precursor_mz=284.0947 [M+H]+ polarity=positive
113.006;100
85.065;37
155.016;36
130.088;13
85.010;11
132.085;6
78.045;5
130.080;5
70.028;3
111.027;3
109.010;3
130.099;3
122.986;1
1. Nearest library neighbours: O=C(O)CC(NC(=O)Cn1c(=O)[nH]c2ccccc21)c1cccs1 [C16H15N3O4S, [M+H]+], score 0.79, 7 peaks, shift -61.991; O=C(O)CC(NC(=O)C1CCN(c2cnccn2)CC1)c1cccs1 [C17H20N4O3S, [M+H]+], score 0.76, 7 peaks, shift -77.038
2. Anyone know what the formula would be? C13H17NO4S
3. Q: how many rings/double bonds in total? 6
4. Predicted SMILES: O=C(O)CC(NC(=O)C1CCCCO1)c1cccs1
5. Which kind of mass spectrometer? Bruker timsTOF Pro 2
6. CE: 20/40/60 eV combined
7. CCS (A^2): 162.0
